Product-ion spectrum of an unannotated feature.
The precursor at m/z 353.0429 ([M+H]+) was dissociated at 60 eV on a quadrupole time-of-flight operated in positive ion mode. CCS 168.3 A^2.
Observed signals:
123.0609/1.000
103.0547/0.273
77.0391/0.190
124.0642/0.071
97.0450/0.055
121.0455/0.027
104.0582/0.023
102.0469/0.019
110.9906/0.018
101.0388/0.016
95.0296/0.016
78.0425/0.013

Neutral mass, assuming [M+H]+: 353.0429 - 1.0073 = 352.0356 Da.
Tolerance 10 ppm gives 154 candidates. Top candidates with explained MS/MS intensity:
C11H10F2N2O9 +0.5 ppm, 100%
C15H13FN2O3S2 +1.3 ppm, 100%
C12H14F2N2O4S2 -1.9 ppm, 100%
C11H9F4N4O3P +2.2 ppm, 100%
C10H8F4N6O2S -2.7 ppm, 100%
Fragments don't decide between C15H13FN2O3S2 and C11H10F2N2O9 here. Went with C15H13FN2O3S2 (+1.3 ppm, RDBE 10).
Major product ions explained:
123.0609 C8H8F+, loss of C7H6N2O3S2
103.0547 C8H7+, loss of C7H7FN2O3S2
97.0450 C6H6F+, loss of C9H8N2O3S2
77.0391 C6H5+, loss of C9H9FN2O3S2; phenyl
Annotated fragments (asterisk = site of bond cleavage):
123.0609 *Cc1ccc(F)cc1C
103.0547 *Cc1ccc(*)cc1C
97.0450 *c1ccc(F)cc1*
Here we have 3-{[(4-fluoro-2-methylphenyl)methanesulfonyl]methyl}-5-(thiophen-3-yl)-1,2,4-oxadiazole, C15H13FN2O3S2, whose SMILES is Cc1cc(F)ccc1CS(=O)(=O)Cc1noc(-c2ccsc2)n1.
